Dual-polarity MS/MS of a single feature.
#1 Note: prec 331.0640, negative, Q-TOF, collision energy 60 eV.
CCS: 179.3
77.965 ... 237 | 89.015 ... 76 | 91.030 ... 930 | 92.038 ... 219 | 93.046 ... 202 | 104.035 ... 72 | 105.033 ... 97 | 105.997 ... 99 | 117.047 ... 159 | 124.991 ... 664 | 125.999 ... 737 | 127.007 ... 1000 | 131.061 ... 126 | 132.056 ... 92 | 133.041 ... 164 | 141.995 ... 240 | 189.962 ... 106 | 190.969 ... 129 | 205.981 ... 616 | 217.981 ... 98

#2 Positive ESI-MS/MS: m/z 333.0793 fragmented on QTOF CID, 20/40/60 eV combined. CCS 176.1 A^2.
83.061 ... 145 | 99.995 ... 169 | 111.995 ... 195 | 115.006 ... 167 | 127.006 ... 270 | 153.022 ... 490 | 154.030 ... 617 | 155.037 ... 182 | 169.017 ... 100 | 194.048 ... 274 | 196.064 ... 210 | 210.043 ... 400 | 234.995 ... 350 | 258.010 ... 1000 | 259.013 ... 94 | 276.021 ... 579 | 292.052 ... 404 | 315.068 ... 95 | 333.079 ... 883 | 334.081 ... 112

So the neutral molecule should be 332.0713 from 331.0640 as [M-H]-; 332.0720 from 333.0793 as [M+H]+.
1. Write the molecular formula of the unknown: C12H17ClN4O3S
2. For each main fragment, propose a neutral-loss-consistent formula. from the [M-H]- precursor, 205.981 C5H5ClN3O2S-; 127.007 C5H4ClN2-; 124.991 C5H2ClN2-; 91.030 C5H3N2-; 77.965 NO2S-
3. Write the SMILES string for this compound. CC(CC#N)NS(=O)(=O)c1cnc(NCCCO)c(Cl)c1
4. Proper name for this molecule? 5-chloro-N-(1-cyanopropan-2-yl)-6-[(3-hydroxypropyl)amino]pyridine-3-sulfonamide
